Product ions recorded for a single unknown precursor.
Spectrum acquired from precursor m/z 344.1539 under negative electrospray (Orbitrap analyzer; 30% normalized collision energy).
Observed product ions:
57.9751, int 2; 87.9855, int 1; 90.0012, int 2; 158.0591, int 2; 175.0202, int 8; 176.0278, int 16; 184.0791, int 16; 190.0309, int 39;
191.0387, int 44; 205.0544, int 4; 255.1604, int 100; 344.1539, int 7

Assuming [M-H]-, what neutral mass results? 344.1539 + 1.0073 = 345.1612 Da.
5 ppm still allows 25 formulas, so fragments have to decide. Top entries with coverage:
C9H27N7O3S2 -1.5 ppm, 93%
C17H23N5OS -3.3 ppm, 93%
C10H28N5O4PS +3.5 ppm, 93%
C9H24FN7O4S +5.0 ppm, 96%
Coverage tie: C17H23N5OS and C9H24FN7O4S. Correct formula C17H23N5OS, mass error -3.3 ppm, RDBE 9.
Peak-by-peak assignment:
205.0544 C9H9N4S-, loss of C8H13NO
191.0387 C8H7N4S-, loss of C9H15NO
Suggested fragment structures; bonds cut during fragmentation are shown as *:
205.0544 *CSc1nnc(-c2ccccc2)n1N
191.0387 *Sc1nnc(-c2ccccc2)n1N
We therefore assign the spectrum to CC1CCCCC1NC(=O)CSc1nnc(-c2ccccc2)n1N, a compound of formula C17H23N5OS.
